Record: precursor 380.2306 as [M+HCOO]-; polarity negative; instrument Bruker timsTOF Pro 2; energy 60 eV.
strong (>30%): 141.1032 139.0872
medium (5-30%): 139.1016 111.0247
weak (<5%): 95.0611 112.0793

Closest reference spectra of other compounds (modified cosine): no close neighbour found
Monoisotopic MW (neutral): 335.2321
Formula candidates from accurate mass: C17H29N5O2 (+0.8 ppm), C14H30FN5O3 (-2.6 ppm), C12H30ClN9 (+3.4 ppm), C15H34N3O3P (-4.1 ppm), C14H33N5O2S (-9.2 ppm); 11 CHNOPSFCl formulas within 10 ppm
Suggest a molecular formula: C17H29N5O2
From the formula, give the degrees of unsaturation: 6
Q: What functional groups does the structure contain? amide; urea; piperidine; pyrazole
Inferred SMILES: CC(=O)NC1CCCN(C(=O)NCC(C)Cn2nc(C)cc2C)C1
